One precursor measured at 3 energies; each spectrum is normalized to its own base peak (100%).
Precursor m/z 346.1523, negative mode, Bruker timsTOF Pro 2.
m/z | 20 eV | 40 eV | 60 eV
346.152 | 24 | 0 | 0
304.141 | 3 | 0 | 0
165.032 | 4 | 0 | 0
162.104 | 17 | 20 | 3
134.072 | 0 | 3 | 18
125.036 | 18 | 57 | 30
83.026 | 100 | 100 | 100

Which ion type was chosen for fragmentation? [M-H]-. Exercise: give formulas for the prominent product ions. 162.104 C9H12N3-; 134.072 C7H8N3-; 125.036 C5H5N2O2-; 83.026 C3H3N2O-. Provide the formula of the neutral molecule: C16H21N5O4. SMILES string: Cc1nc(C2(NC(=O)Cn3ccc(=O)n(C)c3=O)CCCCC2)no1.
